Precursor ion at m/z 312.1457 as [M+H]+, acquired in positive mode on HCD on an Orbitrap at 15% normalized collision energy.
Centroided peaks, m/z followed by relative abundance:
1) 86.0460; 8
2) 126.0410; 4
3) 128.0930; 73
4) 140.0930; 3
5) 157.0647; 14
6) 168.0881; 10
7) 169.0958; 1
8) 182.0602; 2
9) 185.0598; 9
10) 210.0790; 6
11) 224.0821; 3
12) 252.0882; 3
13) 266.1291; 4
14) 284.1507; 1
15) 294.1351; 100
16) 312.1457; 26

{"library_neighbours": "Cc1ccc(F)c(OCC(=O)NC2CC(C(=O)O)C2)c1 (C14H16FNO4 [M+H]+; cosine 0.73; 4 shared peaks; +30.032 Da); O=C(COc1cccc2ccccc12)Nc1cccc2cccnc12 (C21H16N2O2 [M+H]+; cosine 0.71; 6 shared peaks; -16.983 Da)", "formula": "C16H17N5O2", "fragments": "294.1351 C16H16N5O+; 185.0598 C12H9O2+; 168.0881 C6H10N5O+; 157.0647 C11H9O+; 128.0930 C4H10N5+; 126.0410 C3H4N5O+; 86.0460 CH4N5+", "smiles": "CCCn1nnc(NC(=O)COc2ccc3ccccc3c2)n1"}
